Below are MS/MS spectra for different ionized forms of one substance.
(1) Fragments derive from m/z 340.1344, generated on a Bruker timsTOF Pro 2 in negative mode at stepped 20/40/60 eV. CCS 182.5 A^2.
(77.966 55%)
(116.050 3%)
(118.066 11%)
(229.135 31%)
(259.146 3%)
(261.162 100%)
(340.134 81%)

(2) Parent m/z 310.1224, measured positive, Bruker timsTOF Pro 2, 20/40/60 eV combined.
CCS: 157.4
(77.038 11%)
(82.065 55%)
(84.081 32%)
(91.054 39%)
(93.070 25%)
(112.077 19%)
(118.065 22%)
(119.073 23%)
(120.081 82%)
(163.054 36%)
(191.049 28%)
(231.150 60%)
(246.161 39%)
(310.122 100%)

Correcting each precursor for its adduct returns 341.1417 from 340.1344 as [M-H]-, 341.1413 from 310.1224 as [M+H-CH3OH]+.
Neutral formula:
C15H23N3O4S
Key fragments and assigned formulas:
from the [M+H-CH3OH]+ precursor, 231.150 C14H19N2O+, 120.081 C8H10N+, 91.054 C7H7+, 84.081 C5H10N+, 82.065 C5H8N+
Resolved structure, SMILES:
C1CC(C(=O)NCc2ccc(COC)cc2)CCN1S(N)(=O)=O
